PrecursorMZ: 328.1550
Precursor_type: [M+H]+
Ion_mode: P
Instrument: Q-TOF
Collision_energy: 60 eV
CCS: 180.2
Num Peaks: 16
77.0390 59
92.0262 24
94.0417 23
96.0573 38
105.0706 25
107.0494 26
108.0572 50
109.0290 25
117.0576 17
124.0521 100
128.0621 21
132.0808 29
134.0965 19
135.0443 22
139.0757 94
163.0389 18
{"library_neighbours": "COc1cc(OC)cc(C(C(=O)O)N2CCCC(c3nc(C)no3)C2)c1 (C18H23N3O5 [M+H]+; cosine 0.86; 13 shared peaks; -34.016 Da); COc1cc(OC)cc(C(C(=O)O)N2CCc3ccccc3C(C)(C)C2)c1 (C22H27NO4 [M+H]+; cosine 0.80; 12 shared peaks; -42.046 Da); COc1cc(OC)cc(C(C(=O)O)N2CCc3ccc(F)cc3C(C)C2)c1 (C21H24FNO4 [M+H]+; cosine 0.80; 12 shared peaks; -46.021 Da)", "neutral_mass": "327.1471", "candidate_formulas": "C14H24F3NO2S (-0.8 ppm), C19H21NO4 (+2.0 ppm), C13H22N5O3P (+5.2 ppm), C12H18FN7O3 (+6.7 ppm), C12H26FN3O2S2 (+8.2 ppm); 38 CHNOPSFCl formulas within 10 ppm", "formula": "C19H21NO4", "diagnostic_ions": "77.0390 = phenyl", "name": "2-(3,5-dimethoxyphenyl)-2-(1,2,3,4-tetrahydroisoquinolin-2-yl)acetic acid", "smiles": "COc1cc(OC)cc(C(C(=O)O)N2CCc3ccccc3C2)c1"}
